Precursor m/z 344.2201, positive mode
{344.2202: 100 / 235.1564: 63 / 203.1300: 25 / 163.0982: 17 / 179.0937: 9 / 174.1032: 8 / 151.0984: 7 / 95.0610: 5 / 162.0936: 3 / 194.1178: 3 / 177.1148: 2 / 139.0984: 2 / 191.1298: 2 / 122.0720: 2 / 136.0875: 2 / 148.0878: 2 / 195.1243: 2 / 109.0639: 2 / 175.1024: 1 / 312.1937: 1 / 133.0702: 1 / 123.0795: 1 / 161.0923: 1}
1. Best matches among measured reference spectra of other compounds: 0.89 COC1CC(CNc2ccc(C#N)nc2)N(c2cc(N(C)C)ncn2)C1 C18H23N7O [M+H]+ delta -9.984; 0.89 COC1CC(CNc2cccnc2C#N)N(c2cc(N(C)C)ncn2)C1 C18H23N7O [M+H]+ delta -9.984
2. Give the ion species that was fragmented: [M+H]+
3. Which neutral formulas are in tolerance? C17H25N7O (+2.2 ppm), C11H27F2N7O3 (-4.4 ppm), C22H27F2N (+4.9 ppm); 23 CHNOPSFCl formulas within 10 ppm
4. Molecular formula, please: C17H25N7O
5. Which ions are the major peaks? 235.1564 C12H19N4O+; 203.1300 C11H15N4+; 179.0937 C8H11N4O+; 174.1032 C10H12N3+; 163.0982 C8H11N4+
6. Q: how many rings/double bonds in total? 9
7. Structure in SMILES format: COC1CC(CNc2nccc(C)n2)N(c2cc(N(C)C)ncn2)C1
8. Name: 6-[(2R,4R)-4-methoxy-2-{[(4-methylpyrimidin-2-yl)amino]methyl}pyrrolidin-1-yl]-N,N-dimethylpyrimidin-4-amine
9. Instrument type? Bruker timsTOF Pro 2
10. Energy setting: 20/40/60 eV combined
11. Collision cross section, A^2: 183.1
